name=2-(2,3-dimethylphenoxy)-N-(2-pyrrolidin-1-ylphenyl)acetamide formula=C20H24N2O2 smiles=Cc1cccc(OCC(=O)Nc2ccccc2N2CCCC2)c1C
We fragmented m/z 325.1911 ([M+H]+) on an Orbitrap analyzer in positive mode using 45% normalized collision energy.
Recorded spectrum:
MAJOR: 186.1150, 185.1072, 161.1071, 158.0837 | MODERATE: 204.1256, 203.1175, 176.0944, 175.1229, 163.1229, 161.0711, 146.0963, 135.0803, 133.0758, 119.0603, 105.0697, 70.0650 | MINOR: 325.1901, 162.1152, 159.0916, 147.0802
